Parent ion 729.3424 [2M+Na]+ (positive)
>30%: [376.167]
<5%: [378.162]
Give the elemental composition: C17H27N3O3S. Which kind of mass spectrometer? Bruker timsTOF Pro 2. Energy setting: 40 eV. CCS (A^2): 257.2.
